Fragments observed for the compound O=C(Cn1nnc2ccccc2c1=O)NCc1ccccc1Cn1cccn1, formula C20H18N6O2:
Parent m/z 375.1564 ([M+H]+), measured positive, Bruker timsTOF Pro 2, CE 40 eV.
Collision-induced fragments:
117.0703 [100] / 118.0658 [112] C8H8N+ / 132.0448 [487] C8H6NO+ / 134.0604 [136] C8H8NO+ / 144.0811 [245] C10H10N+ / 169.0767 [101] C11H9N2+ / 171.0558 [96] / 171.0922 [1000] C11H11N2+
